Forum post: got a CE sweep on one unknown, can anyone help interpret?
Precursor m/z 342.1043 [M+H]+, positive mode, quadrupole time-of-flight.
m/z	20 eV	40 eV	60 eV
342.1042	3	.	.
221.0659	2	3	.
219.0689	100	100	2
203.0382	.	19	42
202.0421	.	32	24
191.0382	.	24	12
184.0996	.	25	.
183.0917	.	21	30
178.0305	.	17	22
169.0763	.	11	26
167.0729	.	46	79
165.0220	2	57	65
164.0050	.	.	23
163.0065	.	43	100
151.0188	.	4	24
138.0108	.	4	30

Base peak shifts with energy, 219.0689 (C12H12ClN2+) first, then 163.0065 (C8H4ClN2+) at the top of the ramp.
Top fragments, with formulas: 219.0689 C12H12ClN2+, 203.0382 C11H8ClN2+, 202.0421 C12H9ClN+, 191.0382 C10H8ClN2+, 184.0996 C12H12N2+, 183.0917 C12H11N2+, 169.0763 C11H9N2+, 167.0729 C12H9N+
Determine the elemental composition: C15H20ClN3O2S
Resolved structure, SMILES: c1cc(Cl)c(N2CCC(N(CC)S(C)(=O)=O)CC2)c(C#N)c1
